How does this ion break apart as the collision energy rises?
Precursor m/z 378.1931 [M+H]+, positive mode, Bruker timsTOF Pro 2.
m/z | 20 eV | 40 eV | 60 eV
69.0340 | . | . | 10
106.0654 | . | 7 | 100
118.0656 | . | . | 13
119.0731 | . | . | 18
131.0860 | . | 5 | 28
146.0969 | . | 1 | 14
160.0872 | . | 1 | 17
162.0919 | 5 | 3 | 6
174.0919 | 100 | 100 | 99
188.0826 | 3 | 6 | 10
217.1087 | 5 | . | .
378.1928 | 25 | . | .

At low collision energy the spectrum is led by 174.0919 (C11H12NO+); at high energy, 106.0654 (C7H8N+) takes over.
Formula: C21H23N5O2
Smiles: Cc1nc2c(cc1C(=O)NCc1ccc(N3CCCC3=O)cc1)c(C)nn2C
Name: 1,3,6-trimethyl-N-{[4-(2-oxopyrrolidin-1-yl)phenyl]methyl}-1H-pyrazolo[3,4-b]pyridine-5-carboxamide
